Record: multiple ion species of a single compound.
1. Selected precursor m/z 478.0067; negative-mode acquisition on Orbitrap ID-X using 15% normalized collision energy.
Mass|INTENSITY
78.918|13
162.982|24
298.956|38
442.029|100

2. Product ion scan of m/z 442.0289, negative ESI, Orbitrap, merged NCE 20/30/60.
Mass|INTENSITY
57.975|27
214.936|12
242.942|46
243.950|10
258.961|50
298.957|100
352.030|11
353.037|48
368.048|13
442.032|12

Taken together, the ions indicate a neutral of 443.0373 from 478.0067 as [M+Cl]-; 443.0362 from 442.0289 as [M-H]-.
Which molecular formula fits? C20H15Cl2N5OS. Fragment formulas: from the [M+Cl]- precursor, 442.029 C20H14Cl2N5OS-. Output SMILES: c1cccc2cc(NC(=O)CSc3nnc(-c4ccc(Cl)c(Cl)c4)n3N)ccc12.
